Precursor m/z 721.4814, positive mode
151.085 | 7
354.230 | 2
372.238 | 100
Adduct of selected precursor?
[2M+Na]+
Monoisotopic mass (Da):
349.2478
So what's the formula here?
C18H31N5O2
Assign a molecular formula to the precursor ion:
C36H62N10NaO4+
Interpreted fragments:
372.238 C18H31N5NaO2+, 151.085 C6H12N2NaO+
Inferred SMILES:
CC(C)CCn1ncc(NC(=O)NC2CCCCNC2=O)c1C(C)C
Instrument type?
Bruker timsTOF Pro 2
Which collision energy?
stepped 20/40/60 eV
Collision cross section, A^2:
288.0
